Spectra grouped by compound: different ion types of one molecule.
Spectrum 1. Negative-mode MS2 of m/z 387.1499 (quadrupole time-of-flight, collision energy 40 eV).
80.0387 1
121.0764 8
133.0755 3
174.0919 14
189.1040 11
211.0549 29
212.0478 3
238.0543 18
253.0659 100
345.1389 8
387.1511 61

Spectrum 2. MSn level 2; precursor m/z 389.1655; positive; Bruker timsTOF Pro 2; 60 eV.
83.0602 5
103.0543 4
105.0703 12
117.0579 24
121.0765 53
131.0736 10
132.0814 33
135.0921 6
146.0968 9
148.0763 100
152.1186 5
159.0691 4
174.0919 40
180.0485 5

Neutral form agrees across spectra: 388.1572 from 387.1499 as [M-H]-; 388.1582 from 389.1655 as [M+H]+.
Formula: C19H24N4O3S
Note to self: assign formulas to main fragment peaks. from the [M+H]+ precursor, 174.0919 C11H12NO+; 148.0763 C9H10NO+; 132.0814 C9H10N+; 121.0765 C7H9N2+; 117.0579 C8H7N+
In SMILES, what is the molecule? CC(=O)N1c2ccc(S(=O)(=O)NCC3CCn4ccnc4C3)cc2CC1C
